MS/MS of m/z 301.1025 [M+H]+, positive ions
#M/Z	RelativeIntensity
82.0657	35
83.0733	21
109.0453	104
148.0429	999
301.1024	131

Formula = C13H17FN2O3S
Diagnostic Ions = 109.0453 = fluorobenzyl
Smiles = O=C(CN1CCS(=O)(=O)CC1)NCc1ccccc1F
Name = 2-(1,1-dioxo-1lambda6-thiomorpholin-4-yl)-N-[(2-fluorophenyl)methyl]acetamide
Instrument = Bruker timsTOF Pro 2
Collision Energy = 20/40/60 eV combined
